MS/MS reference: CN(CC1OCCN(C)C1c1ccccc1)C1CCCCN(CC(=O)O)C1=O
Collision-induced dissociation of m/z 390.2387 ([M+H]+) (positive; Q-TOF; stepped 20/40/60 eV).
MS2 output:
84.082 : 0.20 "C5H10N+"
86.061 : 0.08 "C4H8NO+"
96.082 : 0.05 "C6H10N+"
98.097 : 0.24 "C6H12N+"
99.069 : 0.06 "C5H9NO+"
110.097 : 0.08 "C7H12N+"
118.066 : 0.05 "C8H8N+"
142.087 : 0.22 "C7H12NO2+"
185.129 : 0.11 "C9H17N2O2+"
190.123 : 0.10 "C12H16NO+"
213.124 : 0.69 "C10H17N2O3+"
390.240 : 1.00 "C21H32N3O4+"
